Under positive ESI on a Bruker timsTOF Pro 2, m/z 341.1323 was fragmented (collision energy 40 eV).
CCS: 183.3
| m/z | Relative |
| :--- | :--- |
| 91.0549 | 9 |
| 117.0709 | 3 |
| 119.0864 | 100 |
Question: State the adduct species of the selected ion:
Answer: [M+H]+
Question: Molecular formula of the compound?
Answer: C19H20N2O2S
Question: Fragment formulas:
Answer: 119.0864 C9H11+; 117.0709 C9H9+; 91.0549 C7H7+
Question: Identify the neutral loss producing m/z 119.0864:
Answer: C10H10N2O2S
Question: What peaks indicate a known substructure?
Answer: 91.0549 = benzyl/tropylium
Question: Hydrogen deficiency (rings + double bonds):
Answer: 11
Question: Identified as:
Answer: 2-{[(2,5-dimethylphenyl)methyl]sulfanyl}-5-[(4-methoxyphenyl)methyl]-1,3,4-oxadiazole
Question: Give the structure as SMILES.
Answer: COc1ccc(Cc2nnc(SCc3cc(C)ccc3C)o2)cc1
